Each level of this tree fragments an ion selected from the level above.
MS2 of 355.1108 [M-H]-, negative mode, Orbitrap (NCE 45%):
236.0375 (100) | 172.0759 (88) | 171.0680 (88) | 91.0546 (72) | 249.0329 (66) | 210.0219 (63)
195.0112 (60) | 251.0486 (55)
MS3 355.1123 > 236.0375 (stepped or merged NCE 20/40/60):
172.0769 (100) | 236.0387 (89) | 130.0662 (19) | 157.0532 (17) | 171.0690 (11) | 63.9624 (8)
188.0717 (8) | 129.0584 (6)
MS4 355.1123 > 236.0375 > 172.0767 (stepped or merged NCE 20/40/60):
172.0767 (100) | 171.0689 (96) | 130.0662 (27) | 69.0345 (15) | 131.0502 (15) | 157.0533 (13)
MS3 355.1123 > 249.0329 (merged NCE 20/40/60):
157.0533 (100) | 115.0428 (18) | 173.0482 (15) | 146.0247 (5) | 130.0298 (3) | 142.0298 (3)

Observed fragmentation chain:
C19H19N2O3S- -(C8H9N)-> C11H10NO3S- -(O2S)-> C11H10NO-
C19H19N2O3S- -(C8H10)-> C11H9N2O3S-
Question: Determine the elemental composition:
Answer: C19H20N2O3S
Question: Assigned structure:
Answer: c1(-c2ccc(S(=O)(=O)NCCc3ccccc3)cc2)c(C)noc1C
Question: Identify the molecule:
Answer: 4-(3,5-DIMETHYL-1,2-OXAZOL-4-YL)-N-(2-PHENYLETHYL)BENZENE-1-SULFONAMIDE
